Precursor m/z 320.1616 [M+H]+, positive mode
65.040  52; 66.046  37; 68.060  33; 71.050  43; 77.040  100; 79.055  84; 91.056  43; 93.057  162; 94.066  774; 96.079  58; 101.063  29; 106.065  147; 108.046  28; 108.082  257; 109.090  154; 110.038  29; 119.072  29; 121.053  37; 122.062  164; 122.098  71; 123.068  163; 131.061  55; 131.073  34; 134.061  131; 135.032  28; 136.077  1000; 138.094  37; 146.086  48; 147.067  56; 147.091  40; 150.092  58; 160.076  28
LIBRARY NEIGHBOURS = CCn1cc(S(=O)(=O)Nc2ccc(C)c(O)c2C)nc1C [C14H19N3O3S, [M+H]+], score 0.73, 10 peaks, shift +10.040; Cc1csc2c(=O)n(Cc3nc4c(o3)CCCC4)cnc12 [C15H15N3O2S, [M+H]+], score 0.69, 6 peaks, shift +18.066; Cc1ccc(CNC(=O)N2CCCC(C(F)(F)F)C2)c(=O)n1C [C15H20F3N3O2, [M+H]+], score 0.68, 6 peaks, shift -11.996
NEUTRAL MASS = 319.1532
FORMULA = C16H21N3O4
FRAGMENTS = 136.077 C8H10NO+, 123.068 C7H9NO+, 122.062 C7H8NO+, 108.082 C7H10N+, 94.066 C6H8N+
SMILES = COC1(c2nnc(COc3cccc(N(C)C)c3)o2)CCOC1
INSTRUMENT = Bruker timsTOF Pro 2
COLLISION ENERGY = 60 eV
CCS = 166.3
